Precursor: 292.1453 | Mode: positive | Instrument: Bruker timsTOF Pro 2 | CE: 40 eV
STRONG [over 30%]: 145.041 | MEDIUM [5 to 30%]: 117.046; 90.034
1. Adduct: [M+H]+
2. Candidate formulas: C15H18FN3O2 (-1.0 ppm), C18H17N3O (+3.0 ppm), C13H17F4N3 (+7.4 ppm); 20 CHNOPSFCl formulas within 10 ppm
3. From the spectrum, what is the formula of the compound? C18H17N3O
4. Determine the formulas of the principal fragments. 145.041 C8H5N2O+; 117.046 C7H5N2+
5. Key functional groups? amide; benzene ring; pyrazole
6. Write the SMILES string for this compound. O=C(c1cccc2cn[nH]c12)N1CC(Cc2ccccc2)C1
